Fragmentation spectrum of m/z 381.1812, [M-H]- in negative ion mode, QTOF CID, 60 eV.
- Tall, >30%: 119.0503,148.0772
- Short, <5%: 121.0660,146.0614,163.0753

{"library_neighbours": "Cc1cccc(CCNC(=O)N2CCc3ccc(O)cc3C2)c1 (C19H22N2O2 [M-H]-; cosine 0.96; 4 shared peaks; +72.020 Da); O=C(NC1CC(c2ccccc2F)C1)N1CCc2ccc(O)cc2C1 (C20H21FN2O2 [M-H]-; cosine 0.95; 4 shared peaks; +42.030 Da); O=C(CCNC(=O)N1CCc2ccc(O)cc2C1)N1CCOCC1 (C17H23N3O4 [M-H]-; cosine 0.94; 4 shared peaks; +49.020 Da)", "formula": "C22H26N2O4", "precursor_ion": "C22H25N2O4-", "fragments": "148.0772 C9H10NO-, 146.0614 C9H8NO-, 119.0503 C8H7O-", "groups": "phenol; urea; benzene ring", "smiles": "CC(C)C(NC(=O)N1CCc2ccc(O)cc2C1)c1ccc2c(c1)OCCO2"}
